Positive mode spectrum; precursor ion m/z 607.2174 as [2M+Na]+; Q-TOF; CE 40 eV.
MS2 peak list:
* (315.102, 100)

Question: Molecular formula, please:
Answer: C14H14F2N4O
Question: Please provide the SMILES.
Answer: [nH]1ccc(CNC(=O)N2CCc3c(F)ccc(F)c3C2)n1
